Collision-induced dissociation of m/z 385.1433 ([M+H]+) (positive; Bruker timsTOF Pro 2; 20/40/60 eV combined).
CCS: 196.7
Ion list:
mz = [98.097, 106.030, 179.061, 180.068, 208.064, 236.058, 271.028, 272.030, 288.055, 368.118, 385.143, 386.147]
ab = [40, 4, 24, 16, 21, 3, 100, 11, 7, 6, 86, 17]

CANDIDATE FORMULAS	C20H21ClN4O2 (+1.9 ppm), C16H19F3N6S (+4.2 ppm), C12H24F4N2O5S (+4.7 ppm); 128 CHNOPSFCl formulas within 10 ppm
FORMULA	C20H21ClN4O2
NEUTRAL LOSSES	H3N (ammonia) to 368.118
RDBE	12
SMILES	CC1CC(N)CCN1C(=O)c1cc(-c2ccco2)n(-c2ccc(Cl)cc2)n1
